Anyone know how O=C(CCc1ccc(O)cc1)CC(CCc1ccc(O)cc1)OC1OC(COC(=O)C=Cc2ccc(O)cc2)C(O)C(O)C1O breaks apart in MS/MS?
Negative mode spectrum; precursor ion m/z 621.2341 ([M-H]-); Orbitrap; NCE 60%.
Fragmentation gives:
59.014:13[C2H3O2-] 71.013:7[C3H3O2-] 83.050:31[C5H7O-] 117.035:13[C8H5O-] 119.050:100[C8H7O-] 132.058:6[C9H8O-] 133.066:27[C9H9O-] 145.029:100[C9H5O2-] 161.061:69[C10H9O2-] 163.040:55[C9H7O3-] 177.056:13[C10H9O3-] 205.050:17[C11H9O4-]
